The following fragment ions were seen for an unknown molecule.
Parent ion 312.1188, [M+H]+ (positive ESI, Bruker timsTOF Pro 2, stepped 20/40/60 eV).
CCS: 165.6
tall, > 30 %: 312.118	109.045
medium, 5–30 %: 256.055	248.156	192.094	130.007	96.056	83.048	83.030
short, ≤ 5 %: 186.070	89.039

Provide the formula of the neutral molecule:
C14H18FN3O2S
Translate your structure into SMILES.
CC(C)Cn1nccc1NS(=O)(=O)Cc1cccc(F)c1
